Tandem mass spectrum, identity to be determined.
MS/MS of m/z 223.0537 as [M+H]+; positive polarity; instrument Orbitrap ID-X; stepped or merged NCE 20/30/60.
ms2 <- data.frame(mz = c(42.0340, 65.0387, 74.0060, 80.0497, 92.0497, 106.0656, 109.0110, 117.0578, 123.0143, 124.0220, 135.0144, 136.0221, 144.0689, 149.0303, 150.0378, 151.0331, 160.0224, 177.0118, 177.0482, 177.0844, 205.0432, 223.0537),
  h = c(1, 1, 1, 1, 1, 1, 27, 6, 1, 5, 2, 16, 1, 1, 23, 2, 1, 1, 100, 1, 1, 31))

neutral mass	222.0463
precursor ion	C10H11N2O2S+
fragments	177.0482 C9H9N2S+
neutral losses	CH2O2 (formic acid (or H2O + CO)) to 177.0482
formula	C10H10N2O2S
rdbe	7
groups	carboxylic acid; thiazole
smiles	Cc1nc(-c2cc(C(=O)O)n(C)c2)cs1
name	1-methyl-4-(2-methyl-1,3-thiazol-4-yl)-1H-pyrrole-2-carboxylic acid
